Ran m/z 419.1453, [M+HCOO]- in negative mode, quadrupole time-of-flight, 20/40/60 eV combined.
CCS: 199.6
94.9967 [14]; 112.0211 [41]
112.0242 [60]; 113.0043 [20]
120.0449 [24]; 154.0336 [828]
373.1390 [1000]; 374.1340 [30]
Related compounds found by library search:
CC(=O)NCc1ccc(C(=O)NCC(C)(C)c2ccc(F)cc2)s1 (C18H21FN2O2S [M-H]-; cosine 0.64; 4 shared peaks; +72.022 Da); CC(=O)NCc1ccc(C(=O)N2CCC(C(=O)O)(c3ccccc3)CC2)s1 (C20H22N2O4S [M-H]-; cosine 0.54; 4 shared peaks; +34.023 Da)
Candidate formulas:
C13H23N6O5P (+0.9 ppm), C17H24F2N2O3S (-1.3 ppm), C20H23FN2O2S (+1.8 ppm), C15H18N8O4 (+5.3 ppm); 105 CHNOPSFCl formulas within 10 ppm
Formula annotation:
C20H23FN2O2S
Precursor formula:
C21H24FN2O4S-
Assigned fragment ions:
373.1390 C20H22FN2O2S-; 154.0336 C7H8NOS-
Losses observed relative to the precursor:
CH2O2 (formic acid from the adduct) to 373.1390
Can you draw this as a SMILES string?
CC(=O)NCc1ccc(C(=O)NCC2(c3ccc(F)cc3)CCCC2)s1
